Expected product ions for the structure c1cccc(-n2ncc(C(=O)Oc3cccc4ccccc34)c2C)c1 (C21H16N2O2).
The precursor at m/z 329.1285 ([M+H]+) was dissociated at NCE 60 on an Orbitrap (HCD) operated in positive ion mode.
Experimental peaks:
93.0572 89, 95.0489 91, 118.0650 403, 127.0542 193 "C10H7+", 130.0650 148, 145.0647 696 "C10H9O+", 155.0603 1000 "C10H7N2+", 157.0760 562 "C10H9N2+", 158.0838 577 "C10H10N2+", 159.0916 156 "C10H11N2+", 185.0710 677 "C11H9N2O+", 190.0738 120
